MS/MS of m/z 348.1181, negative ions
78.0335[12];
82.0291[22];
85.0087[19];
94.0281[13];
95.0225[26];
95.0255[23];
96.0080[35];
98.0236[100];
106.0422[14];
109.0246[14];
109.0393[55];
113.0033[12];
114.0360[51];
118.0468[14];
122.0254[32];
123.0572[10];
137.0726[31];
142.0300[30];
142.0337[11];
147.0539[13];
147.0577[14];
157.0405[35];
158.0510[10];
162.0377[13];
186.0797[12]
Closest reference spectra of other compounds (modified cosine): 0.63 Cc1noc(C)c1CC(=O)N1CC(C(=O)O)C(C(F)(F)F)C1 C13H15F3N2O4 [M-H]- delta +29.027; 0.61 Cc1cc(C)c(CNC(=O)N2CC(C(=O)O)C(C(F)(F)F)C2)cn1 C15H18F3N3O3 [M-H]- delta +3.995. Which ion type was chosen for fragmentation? [M-H]-. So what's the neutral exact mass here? 349.1249. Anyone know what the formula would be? C14H18F3N3O4. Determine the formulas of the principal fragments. 109.0393 C5H5N2O-; 98.0236 C4H4NO2-; 96.0080 C4H2NO2-; 95.0255 C4H3N2O-; 82.0291 C4H4NO-. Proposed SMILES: CC(C)c1noc(CCC(=O)N2CC(C(=O)O)C(C(F)(F)F)C2)n1. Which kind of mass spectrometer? Bruker timsTOF Pro 2. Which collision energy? 60 eV. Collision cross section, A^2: 180.8.
